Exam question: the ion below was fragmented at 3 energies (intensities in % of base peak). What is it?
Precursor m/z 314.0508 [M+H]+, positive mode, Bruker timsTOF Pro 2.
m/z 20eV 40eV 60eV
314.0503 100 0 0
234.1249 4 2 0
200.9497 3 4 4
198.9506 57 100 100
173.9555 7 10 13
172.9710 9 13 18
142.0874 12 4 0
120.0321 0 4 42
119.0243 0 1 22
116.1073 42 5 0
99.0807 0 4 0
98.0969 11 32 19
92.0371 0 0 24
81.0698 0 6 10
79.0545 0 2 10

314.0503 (C12H17BrN3O2+) dominates at low energy and 198.9506 (C6H4BrN2O+) at high energy.
Fragments	198.9506 C6H4BrN2O+, 172.9710 C5H6BrN2+, 142.0874 C7H12NO2+, 120.0321 C6H4N2O+, 119.0243 C6H3N2O+, 116.1073 C6H14NO+, 98.0969 C6H12N+, 92.0371 C5H4N2+
Formula	C12H16BrN3O2
Smiles	CC(O)C1CCN(C(=O)Nc2ccncc2Br)C1
